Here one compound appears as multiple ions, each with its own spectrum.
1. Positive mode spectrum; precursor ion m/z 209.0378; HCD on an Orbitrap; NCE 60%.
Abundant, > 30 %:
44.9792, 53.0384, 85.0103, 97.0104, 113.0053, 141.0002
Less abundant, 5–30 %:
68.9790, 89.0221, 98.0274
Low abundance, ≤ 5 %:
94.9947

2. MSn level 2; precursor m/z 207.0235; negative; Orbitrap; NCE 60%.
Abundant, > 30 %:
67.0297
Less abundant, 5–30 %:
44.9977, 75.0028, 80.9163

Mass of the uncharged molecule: 208.0305 from 209.0378 as [M+H]+; 208.0308 from 207.0235 as [M-H]-.
1. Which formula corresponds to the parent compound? C9H8N2O2S
2. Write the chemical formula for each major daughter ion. from the [M-H]- precursor, 67.0297 C3H3N2-; 44.9977 CHO2-
3. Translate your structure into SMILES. O=C(O)c1ccc(Cn2cccn2)s1
